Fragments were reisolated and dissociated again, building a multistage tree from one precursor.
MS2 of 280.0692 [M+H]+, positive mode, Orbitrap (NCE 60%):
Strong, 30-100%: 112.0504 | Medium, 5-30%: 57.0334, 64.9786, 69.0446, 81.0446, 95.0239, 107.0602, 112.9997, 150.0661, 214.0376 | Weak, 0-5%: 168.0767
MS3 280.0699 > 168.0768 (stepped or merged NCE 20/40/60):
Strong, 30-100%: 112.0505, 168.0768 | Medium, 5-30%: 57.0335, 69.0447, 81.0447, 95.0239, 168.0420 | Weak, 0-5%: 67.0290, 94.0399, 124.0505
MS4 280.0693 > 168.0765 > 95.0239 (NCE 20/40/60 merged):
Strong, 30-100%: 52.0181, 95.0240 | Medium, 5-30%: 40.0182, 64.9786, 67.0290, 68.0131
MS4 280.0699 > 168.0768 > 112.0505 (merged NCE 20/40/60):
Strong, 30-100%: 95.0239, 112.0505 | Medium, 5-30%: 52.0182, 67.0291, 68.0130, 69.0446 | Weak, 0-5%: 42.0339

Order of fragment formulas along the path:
C8H15N3O6P+ -(CH5O4P)-> C7H10N3O2+ -(C3H7NO)-> C4H3N2O+
C8H15N3O6P+ -(CH5O4P)-> C7H10N3O2+ -(C3H4O)-> C4H6N3O+
1. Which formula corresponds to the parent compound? C8H14N3O6P
2. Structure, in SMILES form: O=P(O)(O)COC(CO)Cn1ccc(N)nc1=O
3. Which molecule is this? Cidofovir
